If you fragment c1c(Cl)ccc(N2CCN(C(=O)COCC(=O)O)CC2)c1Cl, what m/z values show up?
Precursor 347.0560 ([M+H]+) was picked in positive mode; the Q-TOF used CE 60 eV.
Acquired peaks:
171.972;100 C7H4Cl2N+,
152.026;19 C8H7ClN+,
153.034;18,
200.003;17 C9H8Cl2N+,
188.003;14 C8H8Cl2N+,
144.962;14 C6H3Cl2+,
151.019;13,
173.988;13 C7H6Cl2N+,
228.022;12,
164.027;11 C9H7ClN+,
212.999;10 C9H7Cl2N2+,
165.034;9
CCS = 172.7
